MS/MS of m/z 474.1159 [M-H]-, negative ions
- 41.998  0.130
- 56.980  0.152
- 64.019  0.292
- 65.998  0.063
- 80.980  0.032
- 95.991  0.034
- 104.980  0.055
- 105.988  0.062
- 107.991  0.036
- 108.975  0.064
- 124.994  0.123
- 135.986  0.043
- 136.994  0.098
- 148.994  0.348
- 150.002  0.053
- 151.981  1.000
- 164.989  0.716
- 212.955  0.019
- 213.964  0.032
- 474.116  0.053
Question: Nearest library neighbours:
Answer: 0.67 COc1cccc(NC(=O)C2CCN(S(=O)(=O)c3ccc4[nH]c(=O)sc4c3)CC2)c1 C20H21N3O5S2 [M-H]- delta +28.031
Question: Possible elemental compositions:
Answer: C22H25N3O5S2 (-0.8 ppm), C16H24F3N3O8S (-0.9 ppm), C28H20F3NOS (+3.0 ppm); 172 CHNOPSFCl formulas within 5 ppm
Question: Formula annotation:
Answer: C22H25N3O5S2
Question: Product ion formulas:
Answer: 213.964 C7H4NO3S2-, 150.002 C7H4NOS-, 148.994 C7H3NOS-, 64.019 C4H2N-, 41.998 CNO-
Question: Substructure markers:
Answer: 41.998 = cyanate
Question: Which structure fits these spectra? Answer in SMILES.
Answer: O=S(=O)(c1ccc2[nH]c(=O)sc2c1)N1CCC(C(=O)NCc2ccc(OCC)cc2)CC1
Question: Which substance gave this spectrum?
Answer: N-[(4-ETHOXYPHENYL)METHYL]-1-[(2-OXO-2,3-DIHYDRO-1,3-BENZOTHIAZOL-6-YL)SULFONYL]PIPERIDINE-4-CARBOXAMIDE
Question: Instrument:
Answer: Orbitrap ID-X, MSn scans merged into one pseudo-MS2
Question: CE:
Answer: stepped or merged NCE 20/40/60
